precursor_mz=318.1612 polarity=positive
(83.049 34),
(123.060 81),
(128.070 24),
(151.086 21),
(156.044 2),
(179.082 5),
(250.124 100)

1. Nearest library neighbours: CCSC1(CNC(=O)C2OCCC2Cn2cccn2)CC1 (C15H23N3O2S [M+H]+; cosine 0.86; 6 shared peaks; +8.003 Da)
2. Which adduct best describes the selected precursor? [M+H]+
3. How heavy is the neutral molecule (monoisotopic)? 317.1540
4. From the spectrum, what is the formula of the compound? C17H20FN3O2
5. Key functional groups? amide, benzene ring, pyrazole, aryl fluoride
6. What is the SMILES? Cc1ccc(CNC(=O)C2OCCC2Cn2cccn2)cc1F
7. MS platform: Orbitrap ID-X
8. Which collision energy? NCE 30
